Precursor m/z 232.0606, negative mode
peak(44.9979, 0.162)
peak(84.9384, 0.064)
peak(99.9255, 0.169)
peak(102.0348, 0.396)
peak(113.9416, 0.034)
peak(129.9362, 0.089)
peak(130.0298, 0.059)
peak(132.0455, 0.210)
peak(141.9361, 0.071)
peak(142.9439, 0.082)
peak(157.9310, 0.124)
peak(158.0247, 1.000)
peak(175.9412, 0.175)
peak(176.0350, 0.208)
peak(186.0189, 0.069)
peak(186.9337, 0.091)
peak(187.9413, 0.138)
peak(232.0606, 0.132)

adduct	[M-H]-
neutral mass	233.0688
formula	C12H11NO4
instrument	Orbitrap ID-X, MSn scans merged into one pseudo-MS2
collision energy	merged NCE 20/30/40/60
